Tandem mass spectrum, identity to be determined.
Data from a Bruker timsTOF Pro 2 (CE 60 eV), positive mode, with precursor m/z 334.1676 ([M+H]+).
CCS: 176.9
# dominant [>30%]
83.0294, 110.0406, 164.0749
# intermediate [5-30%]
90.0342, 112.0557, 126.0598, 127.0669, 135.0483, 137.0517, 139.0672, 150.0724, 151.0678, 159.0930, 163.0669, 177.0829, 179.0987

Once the [M+H]+ adduct is accounted for, M = 334.1676 - 1.0073 = 333.1603 Da.
Of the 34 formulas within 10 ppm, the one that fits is C16H20FN5O2 (+0.7 ppm, RDBE 9).
Product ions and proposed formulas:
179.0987 C10H12FN2+, loss of C6H9N3O2
177.0829 C10H10FN2+, loss of C6H11N3O2
164.0749 C9H9FN2+, loss of C7H12N3O2
163.0669 C9H8FN2+, loss of C7H13N3O2
151.0678 C8H8FN2+, loss of C8H13N3O2
139.0672 C7H8FN2+, loss of C9H13N3O2
110.0406 C6H5FN+, loss of C10H16N4O2
Explained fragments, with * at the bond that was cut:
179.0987 *CCC(C*)Nc1ncc(C)cc1F
177.0829 *CCC(C*)Nc1ncc(C)cc1F
139.0672 *C(*)Nc1ncc(C)cc1F
110.0406 *c1ncc(C)cc1F
In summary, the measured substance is Cc1cnc(NC2CCN(c3cc(=O)n(C)c(=O)n3C)C2)c(F)c1, of composition C16H20FN5O2.
